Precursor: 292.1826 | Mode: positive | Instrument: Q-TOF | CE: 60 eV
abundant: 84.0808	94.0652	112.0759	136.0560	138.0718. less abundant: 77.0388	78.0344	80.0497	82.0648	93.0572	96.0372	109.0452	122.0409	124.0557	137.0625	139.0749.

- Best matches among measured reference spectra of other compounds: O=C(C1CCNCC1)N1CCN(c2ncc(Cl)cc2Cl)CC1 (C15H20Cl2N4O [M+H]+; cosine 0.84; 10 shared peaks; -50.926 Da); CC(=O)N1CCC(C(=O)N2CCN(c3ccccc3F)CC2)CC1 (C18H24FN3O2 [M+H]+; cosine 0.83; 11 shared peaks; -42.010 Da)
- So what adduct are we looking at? [M+H]+
- Exact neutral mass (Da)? 291.1747
- Candidate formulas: C16H22FN3O (+2.2 ppm), C11H22F5N3 (+6.6 ppm), C13H26FN3OS (-9.4 ppm); 11 CHNOPSFCl formulas within 10 ppm
- Deduce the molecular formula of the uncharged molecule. C16H22FN3O
- Which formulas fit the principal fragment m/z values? 138.0718 C8H9FN+; 94.0652 C6H8N+; 84.0808 C5H10N+
- Which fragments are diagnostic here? 109.0452 = fluorobenzyl; 84.0808 = tetrahydropyridinium (piperidine type); 77.0388 = phenyl
- Suggested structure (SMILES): O=C(C1CCNCC1)N1CCN(c2ccc(F)cc2)CC1
- Chemical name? 1-(4-fluorophenyl)-4-(piperidine-4-carbonyl)piperazine
